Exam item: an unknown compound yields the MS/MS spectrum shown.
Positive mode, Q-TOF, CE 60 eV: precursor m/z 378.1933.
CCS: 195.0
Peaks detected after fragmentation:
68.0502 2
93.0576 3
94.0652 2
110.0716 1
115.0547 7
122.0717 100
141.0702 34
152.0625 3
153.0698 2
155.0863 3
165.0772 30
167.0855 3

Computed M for [M+H]+: 378.1933 - 1.0073 = 377.1860
Entry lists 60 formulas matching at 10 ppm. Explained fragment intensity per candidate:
C18H24FN5O3 -0.8 ppm, 100%
C21H23N5O2 +2.2 ppm, 100%
C16H24ClN9 +4.5 ppm, 100%
Equally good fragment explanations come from C21H23N5O2 and C16H24ClN9. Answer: C21H23N5O2, with +2.2 ppm error and RDBE 13.
Which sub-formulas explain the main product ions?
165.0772 C7H9N4O+, loss of C14H15NO
141.0702 C11H9+, loss of C10H15N5O2
122.0717 C6H8N3+, loss of C15H16N2O2
Observed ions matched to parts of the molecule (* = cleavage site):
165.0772 *C(=O)NCc1nnc2n1CCC2
141.0702 *Cc1cccc2ccccc12
122.0717 *Cc1nnc2n1CCC2
The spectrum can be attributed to 3-[(naphthalen-1-yl)methoxy]-N-({5H,6H,7H-pyrrolo[2,1-c][1,2,4]triazol-3-yl}methyl)azetidine-1-carboxamide, C21H23N5O2, O=C(NCc1nnc2n1CCC2)N1CC(OCc2cccc3ccccc23)C1.
